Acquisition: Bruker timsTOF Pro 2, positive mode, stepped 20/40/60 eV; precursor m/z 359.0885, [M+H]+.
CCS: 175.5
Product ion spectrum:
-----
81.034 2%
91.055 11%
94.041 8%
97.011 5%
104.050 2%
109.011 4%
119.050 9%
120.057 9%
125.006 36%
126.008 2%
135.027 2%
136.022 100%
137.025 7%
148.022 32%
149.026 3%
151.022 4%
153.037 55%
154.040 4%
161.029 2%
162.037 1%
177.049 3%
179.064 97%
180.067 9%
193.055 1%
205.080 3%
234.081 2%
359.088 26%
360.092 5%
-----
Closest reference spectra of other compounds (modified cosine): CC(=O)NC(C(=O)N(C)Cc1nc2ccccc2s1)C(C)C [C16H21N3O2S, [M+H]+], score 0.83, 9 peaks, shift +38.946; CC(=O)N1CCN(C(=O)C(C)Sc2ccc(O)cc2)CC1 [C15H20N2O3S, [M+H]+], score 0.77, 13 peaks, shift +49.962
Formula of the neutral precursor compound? C18H18N2O2S2
Parent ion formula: C18H19N2O2S2+
Formula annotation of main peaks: 179.064 C9H11N2S+, 153.037 C8H9OS+, 148.022 C8H6NS+, 136.022 C7H6NS+, 125.006 C6H5OS+
Total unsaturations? 11
Give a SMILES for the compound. CC(Sc1ccc(O)cc1)C(=O)N(C)Cc1nc2ccccc2s1
